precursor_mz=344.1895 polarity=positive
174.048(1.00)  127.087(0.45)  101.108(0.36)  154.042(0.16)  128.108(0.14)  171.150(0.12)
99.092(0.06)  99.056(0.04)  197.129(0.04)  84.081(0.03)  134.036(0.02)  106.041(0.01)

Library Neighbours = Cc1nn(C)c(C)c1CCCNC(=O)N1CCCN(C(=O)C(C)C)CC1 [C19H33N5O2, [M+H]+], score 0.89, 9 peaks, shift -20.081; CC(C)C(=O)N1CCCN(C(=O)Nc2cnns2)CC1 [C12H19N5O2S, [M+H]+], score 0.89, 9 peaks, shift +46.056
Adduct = [M+H]+
Candidate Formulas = C15H23F2N5O2 (+0.7 ppm), C15H31F2NOS2 (+2.1 ppm), C13H25N7O2S (+9.3 ppm); 36 CHNOPSFCl formulas within 10 ppm
Formula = C15H23F2N5O2
Fragments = 174.048 C6H6F2N3O+; 171.150 C9H19N2O+; 128.108 C7H14NO+; 127.087 C6H11N2O+; 101.108 C5H13N2+
Name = N-[1-(2,2-difluoroethyl)-1H-pyrazol-3-yl]-4-(2-methylpropanoyl)-1,4-diazepane-1-carboxamide
Smiles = CC(C)C(=O)N1CCCN(C(=O)Nc2ccn(CC(F)F)n2)CC1
Instrument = Bruker timsTOF Pro 2
Collision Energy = 40 eV
Ccs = 173.9
